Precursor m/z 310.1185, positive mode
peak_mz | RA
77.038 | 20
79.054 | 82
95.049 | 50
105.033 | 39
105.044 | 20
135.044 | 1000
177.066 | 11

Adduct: [M+H]+
Formula: C17H15N3O3
Fragments: 135.044 C8H7O2+; 105.033 C7H5O+; 95.049 C6H7O+; 79.054 C6H7+
Diagnostic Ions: 135.044 = methylenedioxybenzyl or methoxybenzoyl, 77.038 = phenyl
Rdbe: 12
Smiles: c1cc(C)cn2cc(C(=O)NCc3ccc4c(c3)OCO4)nc12
Name: N-[(2H-1,3-BENZODIOXOL-5-YL)METHYL]-6-METHYLIMIDAZO[1,2-A]PYRIDINE-2-CARBOXAMIDE
Instrument: Orbitrap ID-X
Collision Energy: 60% (normalized)
